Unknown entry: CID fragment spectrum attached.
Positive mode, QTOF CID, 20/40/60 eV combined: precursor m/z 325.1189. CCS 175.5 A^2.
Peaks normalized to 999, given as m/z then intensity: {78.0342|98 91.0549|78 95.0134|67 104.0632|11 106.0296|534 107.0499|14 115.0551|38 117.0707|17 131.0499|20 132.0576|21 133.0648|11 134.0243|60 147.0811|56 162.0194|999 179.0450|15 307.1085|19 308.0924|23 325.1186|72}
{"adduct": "[M+H]+", "neutral_mass": "324.1110", "precursor_ion": "C18H17N2O4+", "fragments": "162.0194 C8H4NO3+, 147.0811 C10H11O+, 134.0243 C7H4NO2+, 115.0551 C9H7+, 106.0296 C6H4NO+, 91.0549 C7H7+", "formula": "C18H16N2O4", "rdbe": "12", "groups": "amide, methoxy, benzene ring, furan", "smiles": "COc1cccc(C2(NC(=O)c3ncoc3-c3ccco3)CC2)c1", "name": "5-(furan-2-yl)-N-[1-(3-methoxyphenyl)cyclopropyl]-1,3-oxazole-4-carboxamide"}
